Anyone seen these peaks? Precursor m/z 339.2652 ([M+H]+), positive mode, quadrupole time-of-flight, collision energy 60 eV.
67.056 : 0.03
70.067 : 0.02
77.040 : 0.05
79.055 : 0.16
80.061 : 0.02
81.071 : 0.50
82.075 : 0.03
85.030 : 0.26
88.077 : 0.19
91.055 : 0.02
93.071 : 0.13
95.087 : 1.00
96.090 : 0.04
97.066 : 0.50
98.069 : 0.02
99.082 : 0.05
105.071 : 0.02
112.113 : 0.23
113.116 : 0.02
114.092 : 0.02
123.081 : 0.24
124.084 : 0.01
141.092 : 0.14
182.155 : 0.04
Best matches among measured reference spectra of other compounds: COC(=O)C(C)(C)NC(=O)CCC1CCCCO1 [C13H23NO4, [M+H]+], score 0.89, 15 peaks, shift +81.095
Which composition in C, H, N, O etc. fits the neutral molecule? C19H34N2O3
What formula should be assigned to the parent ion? C19H35N2O3+
For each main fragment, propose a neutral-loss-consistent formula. 123.081 C8H11O+, 112.113 C7H14N+, 97.066 C6H9O+, 95.087 C7H11+, 88.077 C4H10NO+, 85.030 C4H5O2+, 81.071 C6H9+, 79.055 C6H7+
Can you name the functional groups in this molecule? amide; tertiary amine; morpholine
What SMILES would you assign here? C1(CCC(=O)NC(C)C2(N3CCOCC3)CCCC2)CCCCO1
